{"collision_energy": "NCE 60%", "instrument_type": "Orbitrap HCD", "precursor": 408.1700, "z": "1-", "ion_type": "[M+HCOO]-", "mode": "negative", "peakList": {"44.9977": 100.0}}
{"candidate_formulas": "C19H26ClN3O2 (+1.2 ppm), C17H22F5N3 (-4.4 ppm), C17H30FNO2S2 (+4.4 ppm), C25H21N3 (-4.8 ppm); 28 CHNOPSFCl formulas within 5 ppm", "formula": "C19H26ClN3O2", "smiles": "Cn1cc(CCNC(=O)NC2CCC(CO)CC2)c2ccc(Cl)cc21"}
